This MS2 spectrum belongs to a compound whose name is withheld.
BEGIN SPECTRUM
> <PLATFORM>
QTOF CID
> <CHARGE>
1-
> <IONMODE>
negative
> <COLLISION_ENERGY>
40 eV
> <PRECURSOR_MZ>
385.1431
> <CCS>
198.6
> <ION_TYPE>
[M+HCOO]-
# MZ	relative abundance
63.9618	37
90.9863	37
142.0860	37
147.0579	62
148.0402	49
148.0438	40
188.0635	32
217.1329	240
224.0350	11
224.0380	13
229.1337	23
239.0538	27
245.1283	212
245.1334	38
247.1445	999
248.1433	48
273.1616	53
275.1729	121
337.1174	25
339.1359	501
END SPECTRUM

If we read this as [M+HCOO]-, the neutral should be 385.1431 - 44.9982 = 340.1449 Da.
Mass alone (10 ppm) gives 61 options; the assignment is C16H24N2O4S, error -2.3 ppm, RDBE 6.
Subformula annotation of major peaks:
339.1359 C16H23N2O4S-, loss of formic acid from the adduct (CH2O2)
275.1729 C16H23N2O2-, loss of CH2O4S
247.1445 C14H19N2O2-, loss of C3H6O4S
245.1283 C14H17N2O2-, loss of C3H8O4S
217.1329 C13H17N2O-, loss of C4H8O5S
142.0860 C7H12NO2-, loss of C10H13NO4S
90.9863 C2H3O2S-, loss of C15H22N2O4
63.9618 O2S-, loss of C17H25N2O4
Substructure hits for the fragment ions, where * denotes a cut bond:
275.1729 *CCCN(*)c1ccc(C(=O)NC(CO)CC(C)C)cc1
247.1445 *CN(*)c1ccc(C(=O)NC(CO)CC(C)C)cc1
245.1283 *CN(*)c1ccc(C(=O)NC(CO)CC(C)C)cc1
142.0860 *C(=O)NC(CO)CC(C)C
Verdict: N1(c2ccc(C(=O)NC(CO)CC(C)C)cc2)CCCS1(=O)=O (formula C16H24N2O4S).
